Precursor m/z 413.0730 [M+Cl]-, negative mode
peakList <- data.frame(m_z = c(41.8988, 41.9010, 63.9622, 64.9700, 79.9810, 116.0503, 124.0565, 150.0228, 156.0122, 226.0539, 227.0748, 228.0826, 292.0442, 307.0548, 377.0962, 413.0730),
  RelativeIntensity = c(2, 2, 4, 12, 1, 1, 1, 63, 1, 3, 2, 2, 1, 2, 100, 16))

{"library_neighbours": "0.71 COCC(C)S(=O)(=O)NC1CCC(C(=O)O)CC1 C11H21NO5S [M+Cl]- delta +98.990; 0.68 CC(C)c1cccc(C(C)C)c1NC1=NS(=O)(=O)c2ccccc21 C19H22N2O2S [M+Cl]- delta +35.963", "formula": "C18H19FN2O4S", "fragments": "377.0962 C18H18FN2O4S-; 150.0228 C4H8NO3S-; 64.9700 HO2S-", "groups": "amide; sulfonamide; benzene ring; aryl fluoride", "smiles": "Cc1cc(NC(=O)c2cccc(S(=O)(=O)NC3CCOC3)c2)ccc1F", "instrument": "Orbitrap ID-X, MSn scans merged into one pseudo-MS2", "collision_energy": "merged NCE 15/20/40/60"}
